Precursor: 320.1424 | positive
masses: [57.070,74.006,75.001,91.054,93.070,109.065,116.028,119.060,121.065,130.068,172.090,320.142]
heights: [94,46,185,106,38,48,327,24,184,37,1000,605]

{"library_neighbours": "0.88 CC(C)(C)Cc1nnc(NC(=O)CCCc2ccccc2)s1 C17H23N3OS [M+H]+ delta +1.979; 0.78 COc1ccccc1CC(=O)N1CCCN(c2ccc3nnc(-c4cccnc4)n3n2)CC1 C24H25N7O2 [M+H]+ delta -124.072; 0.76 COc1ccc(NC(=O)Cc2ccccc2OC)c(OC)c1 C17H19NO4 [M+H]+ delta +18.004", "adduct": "[M+H]+", "candidate_formulas": "C16H21N3O2S (-1.0 ppm), C14H15F2N7 (-1.8 ppm), C10H24Cl2FN5O (+2.9 ppm); 22 CHNOPSFCl formulas within 5 ppm", "formula": "C16H21N3O2S", "diagnostic_ions": "91.054 = benzyl/tropylium; 57.070 = butyl cation", "smiles": "C(c1nnc(NC(=O)Cc2ccccc2OC)s1)C(C)(C)C", "instrument": "Orbitrap ID-X", "collision_energy": "merged NCE 20/30/60"}
